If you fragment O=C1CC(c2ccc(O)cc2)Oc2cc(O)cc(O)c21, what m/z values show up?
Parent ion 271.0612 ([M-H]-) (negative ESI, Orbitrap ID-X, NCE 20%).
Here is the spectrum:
**tall (30-100%)** 271.060	151.003
**medium (5-30%)** 177.019	119.050
**short (0-5%)** 93.034
